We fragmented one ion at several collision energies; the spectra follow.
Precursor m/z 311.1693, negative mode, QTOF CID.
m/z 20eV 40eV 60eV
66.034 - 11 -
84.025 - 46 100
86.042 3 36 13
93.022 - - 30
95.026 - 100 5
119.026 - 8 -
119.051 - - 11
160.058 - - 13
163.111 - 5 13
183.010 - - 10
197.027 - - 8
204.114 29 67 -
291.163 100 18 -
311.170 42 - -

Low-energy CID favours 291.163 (C15H20FN4O-), whereas high-energy CID favours 84.025 (C4H3FN-).
Adduct: [M-H-H2O]-
Fragments: 291.163 C15H20FN4O-; 204.114 C11H14N3O-; 160.058 C7H8F2NO-; 86.042 C4H5FN-; 84.025 C4H3FN-; 66.034 C4H4N-
Formula: C15H24F2N4O2
Smiles: COCCn1cc(CN2CCCCC2C(=O)NCC(F)F)cn1
Name: (2S)-N-(2,2-difluoroethyl)-1-{[1-(2-methoxyethyl)-1H-pyrazol-4-yl]methyl}piperidine-2-carboxamide
